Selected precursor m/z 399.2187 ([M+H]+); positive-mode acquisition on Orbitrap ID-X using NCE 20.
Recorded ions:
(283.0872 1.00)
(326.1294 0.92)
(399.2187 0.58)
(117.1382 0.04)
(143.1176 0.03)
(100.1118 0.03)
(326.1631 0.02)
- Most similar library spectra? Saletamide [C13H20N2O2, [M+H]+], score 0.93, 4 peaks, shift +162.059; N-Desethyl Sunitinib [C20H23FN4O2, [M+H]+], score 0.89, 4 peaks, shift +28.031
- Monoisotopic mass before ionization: 398.2118
- What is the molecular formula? C22H27FN4O2
- What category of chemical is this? Organoheterocyclic compounds > Indoles and derivatives > Indolines
- Which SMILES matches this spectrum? CCN(CC)CCNC(=O)c1c(C)[nH]c(C=C2C(=O)Nc3ccc(F)cc32)c1C
- Identified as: Sunitinib
